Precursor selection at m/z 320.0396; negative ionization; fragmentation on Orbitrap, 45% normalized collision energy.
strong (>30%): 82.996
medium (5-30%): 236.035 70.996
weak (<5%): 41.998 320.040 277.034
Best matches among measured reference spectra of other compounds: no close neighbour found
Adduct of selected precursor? [M-H]-
Composition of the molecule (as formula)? C18H11NO3S
To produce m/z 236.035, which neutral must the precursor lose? C4H4S
What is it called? N-(9-oxo-9H-xanthen-3-yl)thiophene-2-carboxamide
Molecular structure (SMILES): c1csc(C(=O)Nc2ccc3c(=O)c4ccccc4oc3c2)c1
